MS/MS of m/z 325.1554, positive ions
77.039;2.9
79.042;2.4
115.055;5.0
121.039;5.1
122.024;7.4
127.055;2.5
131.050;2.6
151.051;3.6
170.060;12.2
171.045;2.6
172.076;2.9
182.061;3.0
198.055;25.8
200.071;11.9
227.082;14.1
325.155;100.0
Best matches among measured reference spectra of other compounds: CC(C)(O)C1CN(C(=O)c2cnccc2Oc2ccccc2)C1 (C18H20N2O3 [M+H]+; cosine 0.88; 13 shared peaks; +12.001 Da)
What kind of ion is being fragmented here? [M+H]+
Formulas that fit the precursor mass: C12H20N8OS (+0.1 ppm), C19H20N2O3 (+2.3 ppm), C19H20F4 (-6.1 ppm), C12H17FN8O2 (+7.0 ppm); 42 CHNOPSFCl formulas within 10 ppm
Neutral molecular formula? C19H20N2O3
Identify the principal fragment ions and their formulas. 227.082 C13H11N2O2+; 200.071 C12H10NO2+; 198.055 C12H8NO2+; 182.061 C12H8NO+; 170.060 C11H8NO+; 151.051 C7H7N2O2+; 122.024 C6H4NO2+; 121.039 C6H5N2O+
Substructures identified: amide; benzene ring; pyridine
Suggested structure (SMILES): C1(C2CN(C(=O)c3cnccc3Oc3ccccc3)C2)CCOC1
MS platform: Bruker timsTOF Pro 2
Which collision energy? 20/40/60 eV combined
Collision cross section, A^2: 181.8
